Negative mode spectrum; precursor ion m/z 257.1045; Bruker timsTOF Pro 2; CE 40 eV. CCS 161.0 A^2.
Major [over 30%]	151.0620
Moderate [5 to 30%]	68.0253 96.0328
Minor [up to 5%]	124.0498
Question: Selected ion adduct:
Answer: [M-H]-
Question: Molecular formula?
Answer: C13H14N4O2
Question: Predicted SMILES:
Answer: CC1COc2ccccc2CN1C(=O)c1c[nH]nn1
